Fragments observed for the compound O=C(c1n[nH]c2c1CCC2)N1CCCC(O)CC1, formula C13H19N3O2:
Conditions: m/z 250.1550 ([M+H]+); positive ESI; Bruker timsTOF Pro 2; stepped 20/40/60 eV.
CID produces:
Major [30-100%]: [135.056 [C7H7N2O+] / 250.156 [C13H20N3O2+]]
Moderate [5-30%]: [77.039 [C6H5+] / 98.097 [C6H12N+] / 232.145 [C13H18N3O+]]
Minor [0-5%]: [164.083 [C8H10N3O+]]
